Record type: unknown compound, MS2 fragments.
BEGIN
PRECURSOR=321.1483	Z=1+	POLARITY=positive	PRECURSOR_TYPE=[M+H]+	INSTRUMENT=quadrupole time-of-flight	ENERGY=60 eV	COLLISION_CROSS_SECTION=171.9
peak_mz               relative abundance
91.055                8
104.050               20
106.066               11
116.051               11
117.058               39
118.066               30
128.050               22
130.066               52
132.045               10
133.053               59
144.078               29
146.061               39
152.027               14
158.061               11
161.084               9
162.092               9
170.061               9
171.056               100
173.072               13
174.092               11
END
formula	C16H21ClN4O
smiles	CCN(C(=O)c1cn(CCC(C)C)nn1)c1ccccc1Cl
name	N-(2-chlorophenyl)-N-ethyl-1-(3-methylbutyl)-1H-1,2,3-triazole-4-carboxamide
